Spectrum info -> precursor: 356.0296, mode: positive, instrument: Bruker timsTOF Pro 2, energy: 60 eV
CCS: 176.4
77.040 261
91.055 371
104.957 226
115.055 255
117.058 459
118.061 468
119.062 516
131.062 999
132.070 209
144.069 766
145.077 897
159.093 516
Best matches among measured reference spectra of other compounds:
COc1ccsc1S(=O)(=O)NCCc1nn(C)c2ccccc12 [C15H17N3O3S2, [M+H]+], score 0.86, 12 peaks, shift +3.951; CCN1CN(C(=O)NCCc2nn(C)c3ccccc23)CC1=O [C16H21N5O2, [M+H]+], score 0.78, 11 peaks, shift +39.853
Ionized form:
[M+H]+
Composition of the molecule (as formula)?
C14H14ClN3O2S2
Translate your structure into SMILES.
c1cccc2c(CCNS(=O)(=O)c3ccc(Cl)s3)nn(C)c12
